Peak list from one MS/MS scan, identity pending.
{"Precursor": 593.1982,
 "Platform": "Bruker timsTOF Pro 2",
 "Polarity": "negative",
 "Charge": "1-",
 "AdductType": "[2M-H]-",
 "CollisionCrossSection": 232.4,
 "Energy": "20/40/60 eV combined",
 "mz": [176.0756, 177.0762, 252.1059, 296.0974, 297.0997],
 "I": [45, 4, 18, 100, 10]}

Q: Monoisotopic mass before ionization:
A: 297.1035
Q: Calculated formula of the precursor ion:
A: C28H37N2O8S2-
Q: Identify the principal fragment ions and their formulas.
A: 296.0974 C14H18NO4S-, 252.1059 C13H18NO2S-, 176.0756 C7H14NO2S-
Q: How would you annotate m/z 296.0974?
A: C14H18NO4S-
Q: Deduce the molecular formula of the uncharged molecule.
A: C14H19NO4S
Q: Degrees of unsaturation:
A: 6
Q: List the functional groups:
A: carboxylic acid, sulfonamide, benzene ring, piperidine
Q: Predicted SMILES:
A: CC1CC(C)CN(S(=O)(=O)c2cccc(C(=O)O)c2)C1
